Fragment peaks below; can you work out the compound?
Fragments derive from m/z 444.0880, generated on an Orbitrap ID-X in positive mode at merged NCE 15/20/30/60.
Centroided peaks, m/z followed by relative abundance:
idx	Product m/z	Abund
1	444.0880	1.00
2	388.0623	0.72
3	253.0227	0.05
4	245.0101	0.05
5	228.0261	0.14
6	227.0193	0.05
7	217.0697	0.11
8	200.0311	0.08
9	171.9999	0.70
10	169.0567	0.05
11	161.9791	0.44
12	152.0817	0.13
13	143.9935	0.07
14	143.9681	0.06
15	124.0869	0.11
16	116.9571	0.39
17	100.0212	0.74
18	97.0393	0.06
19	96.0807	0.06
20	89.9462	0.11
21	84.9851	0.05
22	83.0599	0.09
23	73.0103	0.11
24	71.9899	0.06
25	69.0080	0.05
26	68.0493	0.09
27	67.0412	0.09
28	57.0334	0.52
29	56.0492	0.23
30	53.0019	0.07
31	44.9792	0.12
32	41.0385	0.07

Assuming [M+H]+, what neutral mass results? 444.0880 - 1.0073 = 443.0807 Da.
For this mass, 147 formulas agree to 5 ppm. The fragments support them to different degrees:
C15H18ClF4N5O2S +0.3 ppm, 98%
C16H16F3N7OS2 -0.6 ppm, 100%
C14H18F4N5O3PS +0.7 ppm, 97%
C16H22ClF3N3O2PS -0.8 ppm, 98%
C12H22ClN7O5S2 -1.2 ppm, 100%
Coverage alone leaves C16H16F3N7OS2 and C12H22ClN7O5S2 tied. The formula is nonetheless C16H16F3N7OS2 (-0.6 ppm, RDBE 11).
Can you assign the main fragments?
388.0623 C13H13F3N7S2+, loss of C3H4O
228.0261 C8H10N3OS2+, loss of C8H7F3N4
217.0697 C8H8F3N4+, loss of C8H9N3OS2
171.9999 C5H6N3S2+, loss of C11H11F3N4O
116.9571 C2HN2S2+, loss of C14H16F3N5O
68.0493 C4H6N+, loss of C12H11F3N6OS2
67.0412 C4H5N+, loss of C12H12F3N6OS2
57.0334 C3H5O+, loss of C13H12F3N7S2
56.0492 C3H6N+, loss of C13H11F3N6OS2
Answer: C16H16F3N7OS2, CCC(=O)N(c1nnc(Sc2nn3c(C(F)(F)F)nnc3c(C)c2C)s1)C1CC1
